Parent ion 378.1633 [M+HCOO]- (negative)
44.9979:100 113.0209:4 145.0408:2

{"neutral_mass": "333.1653", "formula": "C18H21F2N3O", "groups": "urea; benzene ring; aryl fluoride", "smiles": "CC(C)(C)NC(=O)N1CCn2cccc2C1c1ccc(F)c(F)c1", "instrument": "Orbitrap ID-X", "collision_energy": "NCE 60"}
